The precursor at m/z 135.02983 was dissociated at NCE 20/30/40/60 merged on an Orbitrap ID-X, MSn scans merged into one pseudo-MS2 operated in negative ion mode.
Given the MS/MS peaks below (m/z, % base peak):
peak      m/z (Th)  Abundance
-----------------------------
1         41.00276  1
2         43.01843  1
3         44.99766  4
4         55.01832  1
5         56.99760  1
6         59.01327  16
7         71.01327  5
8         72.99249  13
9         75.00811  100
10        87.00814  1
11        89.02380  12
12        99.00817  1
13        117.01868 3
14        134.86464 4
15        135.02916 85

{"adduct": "[M-H]-", "fragments": "117.01868 C4H5O4-; 89.02380 C3H5O3-; 75.00811 C2H3O3-; 72.99249 C2HO3-; 71.01327 C3H3O2-; 59.01327 C2H3O2-; 44.99766 CHO2-", "formula": "C4H8O5", "class": "Organooxygen compounds", "groups": "carboxylic acid; alcohol", "smiles": "O=C(O)C(O)C(O)CO", "name": "L-threonic acid"}
